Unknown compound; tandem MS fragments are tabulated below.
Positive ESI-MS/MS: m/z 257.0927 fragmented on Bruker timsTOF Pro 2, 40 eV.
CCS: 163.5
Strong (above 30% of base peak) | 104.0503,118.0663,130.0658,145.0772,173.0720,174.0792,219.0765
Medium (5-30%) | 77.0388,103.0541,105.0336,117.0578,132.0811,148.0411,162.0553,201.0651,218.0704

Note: [M+H]+ assumed; M = 257.0927 - 1.0073 = 256.0854 Da.
Against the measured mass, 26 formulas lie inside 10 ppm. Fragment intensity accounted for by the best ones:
C7H18ClN4O2P -0.7 ppm, 90%
C14H12N2O3 +2.5 ppm, 100%
C9H13ClN6O +5.8 ppm, 100%
C8H13N6O2P +6.5 ppm, 100%
C7H9FN8O2 +8.5 ppm, 100%
Coverage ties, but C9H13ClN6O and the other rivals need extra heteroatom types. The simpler C14H12N2O3 is right (+2.5 ppm; RDBE 10).
Fragments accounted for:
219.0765 C11H11N2O3+, loss of C3H2
218.0704 C11H10N2O3+, loss of C3H3
201.0651 C11H9N2O2+, loss of C3H4O
174.0792 C10H10N2O+, loss of C4H3O2
173.0720 C10H9N2O+, loss of C4H4O2
145.0772 C9H9N2+, loss of C5H4O3
77.0388 C6H5+, loss of C8H8N2O3; phenyl
Verdict: C#CCOC(=O)c1ccc(-n2c(C)c[nH]c2=O)cc1 (formula C14H12N2O3).
Be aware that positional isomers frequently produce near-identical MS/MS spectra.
